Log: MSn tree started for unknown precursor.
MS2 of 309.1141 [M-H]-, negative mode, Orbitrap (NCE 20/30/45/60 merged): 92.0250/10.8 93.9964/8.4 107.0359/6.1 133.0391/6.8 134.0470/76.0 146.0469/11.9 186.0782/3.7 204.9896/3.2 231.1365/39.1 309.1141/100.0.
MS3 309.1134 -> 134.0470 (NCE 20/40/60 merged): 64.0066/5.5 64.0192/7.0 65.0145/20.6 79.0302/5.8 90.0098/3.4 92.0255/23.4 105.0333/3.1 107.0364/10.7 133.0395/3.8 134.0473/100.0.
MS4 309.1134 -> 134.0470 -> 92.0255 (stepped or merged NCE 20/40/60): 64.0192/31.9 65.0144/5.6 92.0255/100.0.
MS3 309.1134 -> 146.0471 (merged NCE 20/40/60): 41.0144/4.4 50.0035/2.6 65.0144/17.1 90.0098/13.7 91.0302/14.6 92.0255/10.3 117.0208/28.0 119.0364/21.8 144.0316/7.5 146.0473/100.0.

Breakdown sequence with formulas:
C12H17N6O2S- -(C7H13NO2S)-> C5H4N5- -(CH2N2)-> C4H2N3-
C12H17N6O2S- -(C6H13NO2S)-> C6H4N5-
1. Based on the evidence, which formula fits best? C12H18N6O2S
2. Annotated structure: c1n[nH]c2ncnc(NCC3CCN(S(C)(=O)=O)CC3)c12
3. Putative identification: N-[(1-methanesulfonylpiperidin-4-yl)methyl]-1H-pyrazolo[3,4-d]pyrimidin-4-amine
